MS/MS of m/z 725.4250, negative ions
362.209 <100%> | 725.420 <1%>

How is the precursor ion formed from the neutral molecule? [2M-H]-. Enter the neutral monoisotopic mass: 363.2158. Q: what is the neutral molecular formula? C19H29N3O4. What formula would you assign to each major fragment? 362.209 C19H28N3O4-. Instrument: Bruker timsTOF Pro 2. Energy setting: 20 eV. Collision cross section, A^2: 270.1.
